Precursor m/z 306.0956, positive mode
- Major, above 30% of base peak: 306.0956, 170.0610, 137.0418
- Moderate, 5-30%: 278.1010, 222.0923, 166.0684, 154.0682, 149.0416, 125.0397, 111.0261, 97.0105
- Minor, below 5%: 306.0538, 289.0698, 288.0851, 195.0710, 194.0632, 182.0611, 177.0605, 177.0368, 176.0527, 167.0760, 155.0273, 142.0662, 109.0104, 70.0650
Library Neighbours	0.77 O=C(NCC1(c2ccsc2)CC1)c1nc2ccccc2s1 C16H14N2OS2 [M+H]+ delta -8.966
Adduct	[M+H]+
Candidate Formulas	C16H16FNO2S (-0.8 ppm), C19H15NOS (+2.9 ppm), C10H22Cl2FN3S (-4.0 ppm), C9H13F2N7OS (+4.2 ppm); 22 CHNOPSFCl formulas within 5 ppm
Formula	C16H16FNO2S
Fragments	278.1010 C15H17FNOS+; 170.0610 C8H9FNO2+; 166.0684 C9H12NS+; 154.0682 C8H12NS+; 137.0418 C8H9S+; 125.0397 C7H6FO+; 111.0261 C6H7S+; 97.0105 C5H5S+
Groups	amide; benzene ring; thiophene; aryl fluoride
Smiles	O=C(COc1ccccc1F)NCC1(c2cccs2)CC1
Instrument	Orbitrap ID-X
Collision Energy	15% (normalized)
